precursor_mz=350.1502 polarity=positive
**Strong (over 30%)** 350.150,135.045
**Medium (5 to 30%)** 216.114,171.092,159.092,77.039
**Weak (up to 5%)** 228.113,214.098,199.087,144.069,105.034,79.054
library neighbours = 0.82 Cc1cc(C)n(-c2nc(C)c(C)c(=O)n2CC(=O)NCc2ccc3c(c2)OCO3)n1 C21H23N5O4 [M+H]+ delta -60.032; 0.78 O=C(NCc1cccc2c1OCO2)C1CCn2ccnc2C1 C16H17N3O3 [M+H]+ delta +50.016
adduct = [M+H-H2O]+
candidate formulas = C12H23ClFN7O3 (0.0 ppm), C20H21N3O4 (+0.8 ppm), C12H26Cl2F3N5 (+4.8 ppm), C16H25N5OS2 (+9.4 ppm); 75 CHNOPSFCl formulas within 10 ppm
formula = C20H21N3O4
precursor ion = C20H20N3O3+
rdbe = 12
smiles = O=C(CNc1ccccc1N1CCCC1=O)NCc1ccc2c(c1)OCO2
instrument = Bruker timsTOF Pro 2
collision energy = 20/40/60 eV combined
ccs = 185.4
